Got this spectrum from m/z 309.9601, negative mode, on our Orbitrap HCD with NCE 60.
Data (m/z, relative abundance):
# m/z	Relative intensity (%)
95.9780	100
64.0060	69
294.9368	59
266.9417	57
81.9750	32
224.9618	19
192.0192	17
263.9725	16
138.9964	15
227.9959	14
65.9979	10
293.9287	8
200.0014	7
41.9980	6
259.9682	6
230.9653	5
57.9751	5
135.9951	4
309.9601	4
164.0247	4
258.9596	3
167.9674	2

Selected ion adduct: [M-H]-. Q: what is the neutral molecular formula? C12H7Cl2N3OS. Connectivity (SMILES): CSc1nc(-c2ccc(Cl)cc2Cl)[nH]c(=O)c1C#N. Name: 2-(2,4-dichlorophenyl)-4-hydroxy-6-(methylsulfanyl)-5-pyrimidinecarbonitrile.
